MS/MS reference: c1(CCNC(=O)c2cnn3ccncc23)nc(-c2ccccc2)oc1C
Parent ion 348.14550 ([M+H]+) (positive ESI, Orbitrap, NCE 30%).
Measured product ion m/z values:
strong (>30%): 83.04903 146.03481 [C7H4N3O+] 186.09129 [C12H12NO+]
medium (5-30%): 229.09721 [C13H13N2O2+]
weak (<5%): 104.04942 174.09143 [C11H12NO+] 348.14508 [C19H18N5O2+]
